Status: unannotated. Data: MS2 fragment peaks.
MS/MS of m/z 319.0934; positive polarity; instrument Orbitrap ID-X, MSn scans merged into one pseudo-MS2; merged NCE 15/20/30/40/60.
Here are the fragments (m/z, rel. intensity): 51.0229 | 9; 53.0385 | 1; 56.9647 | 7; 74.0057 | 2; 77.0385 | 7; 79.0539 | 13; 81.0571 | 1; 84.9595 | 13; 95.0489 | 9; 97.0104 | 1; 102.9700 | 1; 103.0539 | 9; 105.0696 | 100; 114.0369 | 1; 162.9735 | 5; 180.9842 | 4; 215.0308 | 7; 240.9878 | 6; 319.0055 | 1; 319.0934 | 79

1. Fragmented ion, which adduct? [M+H]+
2. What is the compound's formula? C16H18N2OS2
3. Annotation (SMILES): CSc1nc2c(c(=O)n1CCc1ccccc1)SC(C)C2
